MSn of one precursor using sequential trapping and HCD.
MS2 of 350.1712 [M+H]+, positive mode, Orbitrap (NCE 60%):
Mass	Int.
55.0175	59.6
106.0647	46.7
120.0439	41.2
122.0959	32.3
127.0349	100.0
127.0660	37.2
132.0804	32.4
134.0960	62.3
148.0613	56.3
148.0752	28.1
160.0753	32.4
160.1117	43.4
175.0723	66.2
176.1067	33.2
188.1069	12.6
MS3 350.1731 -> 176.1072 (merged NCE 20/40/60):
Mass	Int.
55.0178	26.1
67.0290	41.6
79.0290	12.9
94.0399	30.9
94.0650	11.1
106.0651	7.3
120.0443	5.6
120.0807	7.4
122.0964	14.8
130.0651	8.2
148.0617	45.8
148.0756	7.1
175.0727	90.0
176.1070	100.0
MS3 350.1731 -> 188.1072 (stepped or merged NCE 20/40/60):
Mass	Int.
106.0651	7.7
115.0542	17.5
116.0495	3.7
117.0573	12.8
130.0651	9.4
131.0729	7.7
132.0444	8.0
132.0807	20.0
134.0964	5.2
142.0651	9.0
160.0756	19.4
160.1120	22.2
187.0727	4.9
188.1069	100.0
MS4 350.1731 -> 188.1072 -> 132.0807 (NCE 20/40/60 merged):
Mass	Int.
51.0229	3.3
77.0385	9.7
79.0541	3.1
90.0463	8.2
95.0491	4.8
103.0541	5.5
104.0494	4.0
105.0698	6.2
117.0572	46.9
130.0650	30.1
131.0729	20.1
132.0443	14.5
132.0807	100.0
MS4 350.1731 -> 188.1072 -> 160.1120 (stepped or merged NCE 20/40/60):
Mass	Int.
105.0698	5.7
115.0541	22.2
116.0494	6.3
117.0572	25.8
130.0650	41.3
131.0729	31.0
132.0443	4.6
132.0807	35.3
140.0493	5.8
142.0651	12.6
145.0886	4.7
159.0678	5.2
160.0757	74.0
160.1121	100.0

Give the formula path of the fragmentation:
C18H20N7O+ -(C7H6N6)-> C11H14NO+
C18H20N7O+ -(C6H6N6)-> C12H14NO+ -(C3H4O)-> C9H10N+
C18H20N7O+ -(C6H6N6)-> C12H14NO+ -(CO)-> C11H14N+
Question: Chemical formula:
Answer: C18H19N7O
Question: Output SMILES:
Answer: CCN(C(=O)C1CN(c2cc(-n3cncn3)ncn2)C1)c1ccccc1
